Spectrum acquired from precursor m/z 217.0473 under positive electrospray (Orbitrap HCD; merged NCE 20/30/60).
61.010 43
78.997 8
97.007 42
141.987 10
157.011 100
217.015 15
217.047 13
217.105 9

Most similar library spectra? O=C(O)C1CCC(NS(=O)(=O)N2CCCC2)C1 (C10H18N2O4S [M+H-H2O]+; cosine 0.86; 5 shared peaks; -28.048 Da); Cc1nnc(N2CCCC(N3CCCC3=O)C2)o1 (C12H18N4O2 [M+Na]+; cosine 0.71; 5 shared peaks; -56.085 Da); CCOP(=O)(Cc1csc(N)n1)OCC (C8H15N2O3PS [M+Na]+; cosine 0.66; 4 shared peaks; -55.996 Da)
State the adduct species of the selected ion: [M+Na]+
Calculate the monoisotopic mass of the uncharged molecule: 194.0579
Candidate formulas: C10H10O4 (+0.9 ppm), C8H12F2OS (+2.0 ppm)
What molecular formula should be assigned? C10H10O4
Which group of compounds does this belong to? Isocoumarans
Pathway/superclass/class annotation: Polyketides / Cyclic polyketides / Phthalide derivatives
Top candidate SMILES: COc1cc2c(c(OC)c1)C(=O)OC2
Which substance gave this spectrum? 5,7-Dimethoxyphthalide
Reported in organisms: Helichrysum italicum
